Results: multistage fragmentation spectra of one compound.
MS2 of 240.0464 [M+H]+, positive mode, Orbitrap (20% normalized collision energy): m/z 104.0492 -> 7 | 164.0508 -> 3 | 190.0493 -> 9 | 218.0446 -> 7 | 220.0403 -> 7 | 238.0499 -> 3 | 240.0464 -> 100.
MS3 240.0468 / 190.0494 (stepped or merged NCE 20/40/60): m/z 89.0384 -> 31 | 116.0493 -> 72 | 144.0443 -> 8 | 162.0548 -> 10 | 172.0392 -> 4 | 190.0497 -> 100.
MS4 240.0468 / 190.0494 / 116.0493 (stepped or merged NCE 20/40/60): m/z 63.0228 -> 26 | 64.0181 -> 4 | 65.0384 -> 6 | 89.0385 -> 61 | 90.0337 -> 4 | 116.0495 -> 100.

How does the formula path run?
C11H8F2NO3+, minus CF2 gives C10H8NO3+, minus C2H2O3 gives C8H6N+
1. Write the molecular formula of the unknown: C11H7F2NO3
2. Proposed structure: O=C(O)c1oc(-c2ccccc2)nc1C(F)F
